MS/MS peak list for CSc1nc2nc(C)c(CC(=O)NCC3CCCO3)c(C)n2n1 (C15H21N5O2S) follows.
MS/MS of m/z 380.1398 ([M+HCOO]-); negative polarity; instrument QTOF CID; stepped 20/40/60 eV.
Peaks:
m/z 334.1350=53 C15H20N5O2S-;207.0707=100 C9H11N4S-;192.0478=29;160.0756=28.
